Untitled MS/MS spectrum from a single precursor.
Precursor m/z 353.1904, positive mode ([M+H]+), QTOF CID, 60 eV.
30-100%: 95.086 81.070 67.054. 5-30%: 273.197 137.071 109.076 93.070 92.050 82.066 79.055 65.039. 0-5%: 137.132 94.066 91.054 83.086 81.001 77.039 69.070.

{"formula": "C18H28N2O3S", "smiles": "o1nc(C2(S(C)(=O)=O)CCCC2)nc1C1CCCC2CCCCC21", "name": "5-(decahydronaphthalen-1-yl)-3-(1-methanesulfonylcyclopentyl)-1,2,4-oxadiazole"}
